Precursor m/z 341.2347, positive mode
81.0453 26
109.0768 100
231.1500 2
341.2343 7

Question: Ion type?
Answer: [M+H]+
Question: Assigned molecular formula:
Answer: C20H28N4O
Question: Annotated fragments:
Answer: 109.0768 C6H9N2+; 81.0453 C4H5N2+
Question: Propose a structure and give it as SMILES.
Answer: CCn1cc(CN2CCCN(C(=O)CCc3ccccc3)CC2)cn1
Question: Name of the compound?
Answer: 1-{4-[(1-ethyl-1H-pyrazol-4-yl)methyl]-1,4-diazepan-1-yl}-3-phenylpropan-1-one
Question: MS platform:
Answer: Bruker timsTOF Pro 2
Question: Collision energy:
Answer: 20/40/60 eV combined
